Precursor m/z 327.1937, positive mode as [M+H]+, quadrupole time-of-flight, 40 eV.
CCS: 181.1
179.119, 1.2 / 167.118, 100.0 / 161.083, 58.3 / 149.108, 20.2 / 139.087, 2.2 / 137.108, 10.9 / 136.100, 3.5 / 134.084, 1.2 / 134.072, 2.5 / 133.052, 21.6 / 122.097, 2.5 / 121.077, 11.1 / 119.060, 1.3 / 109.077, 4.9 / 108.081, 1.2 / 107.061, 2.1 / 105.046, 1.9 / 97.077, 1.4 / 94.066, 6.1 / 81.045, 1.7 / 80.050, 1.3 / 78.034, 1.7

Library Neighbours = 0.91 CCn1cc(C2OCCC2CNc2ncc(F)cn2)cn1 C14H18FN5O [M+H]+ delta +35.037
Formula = C17H22N6O
Smiles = CCn1cc(C2OCCC2CNc2[nH]nc(C3CC3)c2C#N)cn1
